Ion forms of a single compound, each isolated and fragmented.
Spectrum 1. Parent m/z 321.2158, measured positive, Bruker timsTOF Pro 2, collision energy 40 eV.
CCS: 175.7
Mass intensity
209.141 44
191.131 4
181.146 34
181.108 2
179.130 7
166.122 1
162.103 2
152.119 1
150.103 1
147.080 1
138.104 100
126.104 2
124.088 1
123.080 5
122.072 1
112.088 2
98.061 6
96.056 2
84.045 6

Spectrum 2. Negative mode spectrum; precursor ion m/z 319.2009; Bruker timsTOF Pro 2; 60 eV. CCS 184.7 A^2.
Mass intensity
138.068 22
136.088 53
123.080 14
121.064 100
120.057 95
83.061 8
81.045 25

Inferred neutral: 320.2085 from 321.2158 as [M+H]+, 320.2082 from 319.2009 as [M-H]-
Q: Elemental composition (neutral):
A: C14H24N8O
Q: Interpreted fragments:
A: from the [M+H]+ precursor, 209.141 C10H17N4O+, 181.146 C9H17N4+, 179.130 C9H15N4+, 138.104 C7H12N3+, 84.045 C4H6NO+
Q: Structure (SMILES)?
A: CCCn1nnnc1CN1CCOC(c2nc(C(C)C)n[nH]2)C1
